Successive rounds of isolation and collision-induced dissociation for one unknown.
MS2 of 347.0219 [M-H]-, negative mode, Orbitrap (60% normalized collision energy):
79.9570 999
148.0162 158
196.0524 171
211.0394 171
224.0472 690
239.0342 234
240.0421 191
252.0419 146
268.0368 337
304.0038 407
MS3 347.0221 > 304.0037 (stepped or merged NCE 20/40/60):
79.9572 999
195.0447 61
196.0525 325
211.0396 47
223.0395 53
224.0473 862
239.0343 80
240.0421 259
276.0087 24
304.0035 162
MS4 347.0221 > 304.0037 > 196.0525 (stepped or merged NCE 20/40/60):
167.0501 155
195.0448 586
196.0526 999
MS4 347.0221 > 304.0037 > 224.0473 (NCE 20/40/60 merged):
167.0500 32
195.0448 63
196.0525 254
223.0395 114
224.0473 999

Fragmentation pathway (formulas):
C16H11O7S- -(C2H3O)-> C14H8O6S- -(O3S)-> C14H8O3-
Formula	C16H12O7S
Smiles	COc1ccc(-c2coc3cc(O)ccc3c2=O)cc1S(=O)(=O)O
